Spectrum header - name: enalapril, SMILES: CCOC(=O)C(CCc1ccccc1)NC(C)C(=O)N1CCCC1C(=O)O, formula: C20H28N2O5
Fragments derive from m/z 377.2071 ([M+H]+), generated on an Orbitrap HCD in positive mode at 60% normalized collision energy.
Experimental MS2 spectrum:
{117.070, 100.0}; {91.054, 59.7}; {56.049, 30.8}; {160.112, 29.5}; {130.086, 26.3}; {102.055, 22.1}; {44.049, 15.0}; {134.097, 14.1}; {45.033, 9.7}; {73.065, 6.6}; {70.065, 5.3}; {116.071, 2.6}; {234.150, 2.1}
